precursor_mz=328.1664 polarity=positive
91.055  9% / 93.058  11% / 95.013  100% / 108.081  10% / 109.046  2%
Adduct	[M+H]+
Formula	C18H21N3O3
Smiles	C(=O)(Nc1cccc(C)c1)NC1CCN(C(=O)c2ccco2)CC1
Instrument	Bruker timsTOF Pro 2
Collision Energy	60 eV
Ccs	178.3
